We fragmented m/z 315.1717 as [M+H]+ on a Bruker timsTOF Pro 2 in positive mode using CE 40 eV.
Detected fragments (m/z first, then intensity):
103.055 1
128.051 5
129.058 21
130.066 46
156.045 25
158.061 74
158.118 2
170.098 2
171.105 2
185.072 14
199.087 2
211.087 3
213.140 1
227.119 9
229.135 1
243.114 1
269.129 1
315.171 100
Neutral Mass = 314.1630
Precursor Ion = C18H23N2O3+
Fragments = 227.119 C14H15N2O+, 211.087 C13H11N2O+, 185.072 C11H9N2O+, 158.061 C10H8NO+, 156.045 C10H6NO+, 130.066 C9H8N+, 129.058 C9H7N+, 128.051 C9H6N+
Formula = C18H22N2O3
Rdbe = 9
Groups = amide, methoxy, benzene ring, pyridine, morpholine
Smiles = COCC1CN(C(=O)c2ccc3ncccc3c2)CC(C)(C)O1
